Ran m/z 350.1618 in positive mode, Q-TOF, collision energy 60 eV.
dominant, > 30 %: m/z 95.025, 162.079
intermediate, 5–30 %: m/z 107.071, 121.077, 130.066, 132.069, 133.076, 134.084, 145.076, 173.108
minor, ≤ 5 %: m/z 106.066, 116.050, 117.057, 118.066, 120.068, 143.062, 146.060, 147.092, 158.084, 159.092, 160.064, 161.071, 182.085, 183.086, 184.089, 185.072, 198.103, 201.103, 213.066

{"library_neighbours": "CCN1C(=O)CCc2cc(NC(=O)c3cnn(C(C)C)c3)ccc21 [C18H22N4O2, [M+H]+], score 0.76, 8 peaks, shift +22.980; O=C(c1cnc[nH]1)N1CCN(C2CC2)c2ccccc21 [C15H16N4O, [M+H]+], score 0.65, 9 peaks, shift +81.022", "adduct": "[M+H]+", "candidate_formulas": "C19H19N5O2 (+1.9 ppm), C14H19F4N5O (+5.6 ppm), C18H23NO6 (+5.7 ppm); 55 CHNOPSFCl formulas within 10 ppm", "formula": "C19H19N5O2", "fragments": "161.071 C9H9N2O+; 145.076 C9H9N2+; 134.084 C8H10N2+; 133.076 C8H9N2+; 132.069 C8H8N2+; 130.066 C9H8N+; 121.077 C7H9N2+; 95.025 C4H3N2O+", "groups": "amide; lactam; nitrile; benzene ring; pyrazole", "smiles": "N#CCC1(CN2C(=O)CCc3cc(NC(=O)c4cn[nH]c4)ccc32)CC1"}
